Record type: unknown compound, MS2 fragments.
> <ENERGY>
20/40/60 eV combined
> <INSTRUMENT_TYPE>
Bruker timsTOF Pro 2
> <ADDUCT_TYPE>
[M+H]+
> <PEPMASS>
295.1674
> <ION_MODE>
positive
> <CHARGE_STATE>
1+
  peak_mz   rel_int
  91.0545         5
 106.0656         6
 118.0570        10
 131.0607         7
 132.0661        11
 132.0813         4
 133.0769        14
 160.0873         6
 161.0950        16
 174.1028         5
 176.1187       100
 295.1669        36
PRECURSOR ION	C16H19N6+
FORMULA	C16H18N6
GROUPS	nitrile, pyridine, pyrrolidine
NAME	2-{2-[6-(dimethylamino)pyridazin-3-yl]pyrrolidin-1-yl}pyridine-3-carbonitrile
SMILES	CN(C)c1ccc(C2CCCN2c2ncccc2C#N)nn1
